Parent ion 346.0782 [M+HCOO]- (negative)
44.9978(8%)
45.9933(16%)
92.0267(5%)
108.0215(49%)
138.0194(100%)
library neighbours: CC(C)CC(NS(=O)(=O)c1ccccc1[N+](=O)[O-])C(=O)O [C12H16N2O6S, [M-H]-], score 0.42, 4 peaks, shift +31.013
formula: C12H15NO8
fragments: 138.0194 C6H4NO3-, 108.0215 C6H4O2-, 45.9933 NO2-
name: p-Nitrophenyl-alpha-galactopyranoside
smiles: O=[N+]([O-])c1ccc(OC2OC(CO)C(O)C(O)C2O)cc1
instrument: Orbitrap ID-X, MSn scans merged into one pseudo-MS2
collision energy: NCE 15/20/40/60 merged
